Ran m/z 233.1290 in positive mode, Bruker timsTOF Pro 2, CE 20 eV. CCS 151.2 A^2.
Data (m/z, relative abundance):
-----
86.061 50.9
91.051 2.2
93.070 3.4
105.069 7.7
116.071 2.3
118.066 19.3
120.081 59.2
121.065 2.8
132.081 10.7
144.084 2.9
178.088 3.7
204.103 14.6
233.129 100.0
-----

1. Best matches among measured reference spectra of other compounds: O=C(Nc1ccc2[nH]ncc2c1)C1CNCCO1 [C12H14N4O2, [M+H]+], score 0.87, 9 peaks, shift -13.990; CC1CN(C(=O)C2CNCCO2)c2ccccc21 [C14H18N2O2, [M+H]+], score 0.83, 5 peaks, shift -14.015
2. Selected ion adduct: [M+H-CH3OH]+
3. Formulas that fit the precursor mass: C14H20N2O3 (+2.1 ppm), C12H22F2N2S (+2.9 ppm), C13H25ClO3 (-4.9 ppm), C14H20F4 (-8.2 ppm); 12 CHNOPSFCl formulas within 10 ppm
4. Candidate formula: C14H20N2O3
5. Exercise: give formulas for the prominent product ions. 204.103 C12H14NO2+, 178.088 C10H12NO2+, 132.081 C9H10N+, 120.081 C8H10N+, 118.066 C8H8N+, 105.069 C8H9+, 93.070 C7H9+, 86.061 C4H8NO+
6. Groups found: amide; methoxy; secondary amine; benzene ring; morpholine
7. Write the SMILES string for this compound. c1(CNC(=O)C2CNCCO2)ccccc1COC
8. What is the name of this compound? N-{[2-(methoxymethyl)phenyl]methyl}morpholine-2-carboxamide
